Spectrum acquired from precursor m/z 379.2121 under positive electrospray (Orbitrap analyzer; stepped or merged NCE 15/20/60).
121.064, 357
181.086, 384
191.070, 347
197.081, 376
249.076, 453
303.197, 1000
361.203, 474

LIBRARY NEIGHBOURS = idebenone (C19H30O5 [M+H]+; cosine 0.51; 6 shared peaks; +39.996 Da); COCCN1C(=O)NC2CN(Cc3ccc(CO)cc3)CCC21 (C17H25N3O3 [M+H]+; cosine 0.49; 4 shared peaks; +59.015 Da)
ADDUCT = [M+H]+
FORMULA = C21H30O6
SMILES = CCCCCCCCCC(=CC1=C(C)C(=O)C(OC)=C(OC)C1=O)C(=O)O
